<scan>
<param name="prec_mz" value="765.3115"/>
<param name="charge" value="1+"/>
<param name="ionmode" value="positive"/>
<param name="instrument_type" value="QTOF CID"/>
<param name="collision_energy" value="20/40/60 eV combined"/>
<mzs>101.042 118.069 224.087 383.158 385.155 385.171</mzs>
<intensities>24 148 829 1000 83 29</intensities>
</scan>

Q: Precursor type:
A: [2M+H]+
Q: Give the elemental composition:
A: C22H23FN2OS
Q: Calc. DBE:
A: 12
Q: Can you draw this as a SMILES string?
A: O=C(CCc1c(-c2ccccc2)[nH]c2ccc(F)cc12)NC1CCSCC1
Q: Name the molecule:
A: 3-(5-fluoro-2-phenyl-1H-indol-3-yl)-N-(thian-4-yl)propanamide
